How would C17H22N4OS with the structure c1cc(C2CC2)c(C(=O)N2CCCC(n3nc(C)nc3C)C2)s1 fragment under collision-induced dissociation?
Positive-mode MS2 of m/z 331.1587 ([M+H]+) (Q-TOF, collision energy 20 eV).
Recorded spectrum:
{"msms": [[98.0716, 2.8, "C4H8N3+"], [123.0271, 9.8, "C7H7S+"], [151.0219, 68.3, "C8H7OS+"], [153.0175, 3.3], [167.0262, 5.8], [207.1246, 3.4, "C10H15N4O+"], [234.0952, 100.0, "C13H16NOS+"], [236.0930, 6.5], [331.1588, 77.2, "C17H23N4OS+"]]}
CCS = 176.2
